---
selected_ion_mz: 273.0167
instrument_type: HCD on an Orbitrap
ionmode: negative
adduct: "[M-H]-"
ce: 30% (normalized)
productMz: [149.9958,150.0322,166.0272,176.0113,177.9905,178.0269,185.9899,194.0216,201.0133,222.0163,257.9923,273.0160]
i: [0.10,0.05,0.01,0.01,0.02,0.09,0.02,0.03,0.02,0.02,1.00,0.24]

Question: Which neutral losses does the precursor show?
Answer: CH3 (a methyl radical) to 257.9923
Question: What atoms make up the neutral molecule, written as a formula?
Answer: C11H11ClO6
Question: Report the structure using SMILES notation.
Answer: COc1c(O)c(Cl)c2c(c1O)C(=O)OC(C)C2O
Question: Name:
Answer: 5-chloro-4,6,8-trihydroxy-7-methoxy-3-methyl-3,4-dihydroisochromen-1-one
